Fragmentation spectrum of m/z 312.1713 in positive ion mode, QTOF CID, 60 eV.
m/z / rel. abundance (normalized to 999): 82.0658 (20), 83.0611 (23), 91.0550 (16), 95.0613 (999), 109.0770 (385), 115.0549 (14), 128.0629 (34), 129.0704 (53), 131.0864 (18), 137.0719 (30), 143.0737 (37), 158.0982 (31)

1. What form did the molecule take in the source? [M+H]+
2. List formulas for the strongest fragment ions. 143.0737 C10H9N+, 129.0704 C10H9+, 128.0629 C10H8+, 109.0770 C6H9N2+, 95.0613 C5H7N2+
3. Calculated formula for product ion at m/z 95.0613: C5H7N2+
4. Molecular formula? C18H21N3O2
5. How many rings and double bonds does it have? 10
6. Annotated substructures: amide, benzene ring, pyrrolidine, pyrazole
7. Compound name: 3-(1-methyl-1H-pyrazol-3-yl)-1-{3H-spiro[2-benzofuran-1,3'-pyrrolidin]-1'-yl}propan-1-one
8. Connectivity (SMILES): Cn1ccc(CCC(=O)N2CCC3(C2)OCc2ccccc23)n1
